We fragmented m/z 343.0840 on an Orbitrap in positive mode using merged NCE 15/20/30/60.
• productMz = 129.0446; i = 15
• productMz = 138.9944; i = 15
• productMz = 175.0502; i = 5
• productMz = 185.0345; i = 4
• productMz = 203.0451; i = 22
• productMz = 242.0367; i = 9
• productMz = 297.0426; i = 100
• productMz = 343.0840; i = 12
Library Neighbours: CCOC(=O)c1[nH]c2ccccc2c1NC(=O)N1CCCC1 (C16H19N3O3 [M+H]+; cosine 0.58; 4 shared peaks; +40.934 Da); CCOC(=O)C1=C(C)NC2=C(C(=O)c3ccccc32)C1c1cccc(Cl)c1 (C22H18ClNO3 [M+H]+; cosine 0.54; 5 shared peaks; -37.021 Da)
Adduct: [M+H]+
Formula: C18H15ClN2O3
Fragments: 297.0426 C16H10ClN2O2+, 203.0451 C10H7N2O3+, 138.9944 C7H4ClO+
Smiles: CCOC(=O)c1c(N)c(C(=O)c2ccc(Cl)cc2)n2ccccc12
